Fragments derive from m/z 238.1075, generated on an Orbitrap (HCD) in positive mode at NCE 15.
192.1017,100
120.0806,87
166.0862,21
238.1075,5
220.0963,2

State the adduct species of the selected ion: [M+H]+
Mass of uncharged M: 237.1001
Formula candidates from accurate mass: C12H15NO4 (+0.5 ppm), C10H17F2NOS (+1.4 ppm), C7H16ClN5O2 (+4.1 ppm), C9H16FNO5 (-4.3 ppm), C6H16N5O3P (+4.8 ppm)
Give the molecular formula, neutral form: C12H15NO4
Label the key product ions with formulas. 192.1017 C11H14NO2+; 166.0862 C9H12NO2+; 120.0806 C8H10N+
Hydrogen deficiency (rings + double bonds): 6
Annotated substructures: carboxylic acid, amide, alcohol, benzene ring
Annotation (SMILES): CC(O)C(=O)NC(Cc1ccccc1)C(=O)O
Name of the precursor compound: N-lactoyl-phenylalanine
